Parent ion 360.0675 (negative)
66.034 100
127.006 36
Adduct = [M+Cl]-
Formula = C18H16ClN3O
Smiles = O=C(CC(c1ccccc1)n1cccc1)Nc1ccc(Cl)cn1
Name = N-(5-chloropyridin-2-yl)-3-phenyl-3-(1H-pyrrol-1-yl)propanamide
Instrument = Orbitrap ID-X
Collision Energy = NCE 60%
